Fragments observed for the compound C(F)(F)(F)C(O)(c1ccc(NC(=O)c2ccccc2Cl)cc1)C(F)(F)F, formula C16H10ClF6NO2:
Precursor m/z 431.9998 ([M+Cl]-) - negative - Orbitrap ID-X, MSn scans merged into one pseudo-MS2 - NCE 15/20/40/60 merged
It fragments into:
DOMINANT (above 30% of base peak): m/z 396.0215 [C16H9ClF6NO2-]
INTERMEDIATE (5-30%): m/z 68.9953 [CF3-] 284.0134 214.0116 [C9H3F3NO2-]
